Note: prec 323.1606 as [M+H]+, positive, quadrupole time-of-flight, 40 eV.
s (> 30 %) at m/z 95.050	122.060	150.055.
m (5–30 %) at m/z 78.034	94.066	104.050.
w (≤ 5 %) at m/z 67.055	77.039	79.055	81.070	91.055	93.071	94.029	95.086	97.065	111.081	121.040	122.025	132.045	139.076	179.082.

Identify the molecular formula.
C16H22N2O5
Structure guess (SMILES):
CCOc1cccnc1C(=O)NCC(C(=O)O)C1CCOCC1
Identified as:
3-[(3-ethoxypyridin-2-yl)formamido]-2-(oxan-4-yl)propanoic acid
